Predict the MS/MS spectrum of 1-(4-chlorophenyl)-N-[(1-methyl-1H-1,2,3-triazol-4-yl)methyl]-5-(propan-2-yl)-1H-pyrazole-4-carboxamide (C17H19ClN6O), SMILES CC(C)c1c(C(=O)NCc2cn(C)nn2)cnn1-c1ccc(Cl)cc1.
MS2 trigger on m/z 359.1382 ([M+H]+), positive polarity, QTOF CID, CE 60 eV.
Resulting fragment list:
111.0004	18	C6H4Cl+
138.0115	21
142.0627	21
150.0114	14
156.0774	14
169.0764	32	C11H9N2+
177.0289	14
178.0424	18
183.0916	21	C12H11N2+
197.0714	55	C12H9N2O+
203.0374	40	C11H8ClN2+
205.0277	22
211.0869	32	C13H11N2O+
231.0322	100	C12H8ClN2O+
247.0630	22	C13H12ClN2O+
